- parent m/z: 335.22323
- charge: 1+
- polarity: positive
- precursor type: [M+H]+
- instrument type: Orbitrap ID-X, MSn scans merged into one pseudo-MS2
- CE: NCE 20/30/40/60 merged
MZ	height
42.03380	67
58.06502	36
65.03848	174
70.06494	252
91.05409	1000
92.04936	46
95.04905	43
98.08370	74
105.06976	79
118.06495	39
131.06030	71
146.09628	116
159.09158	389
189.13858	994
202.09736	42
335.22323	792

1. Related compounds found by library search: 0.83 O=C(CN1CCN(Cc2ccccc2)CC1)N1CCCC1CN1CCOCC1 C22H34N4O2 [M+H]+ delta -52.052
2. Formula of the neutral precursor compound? C21H26N4
3. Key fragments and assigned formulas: 189.13858 C12H17N2+; 159.09158 C10H11N2+; 91.05409 C7H7+
4. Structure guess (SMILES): N1(Cc2ccccc2)CCN(Cc2nc3ccccc3n2CC)CC1
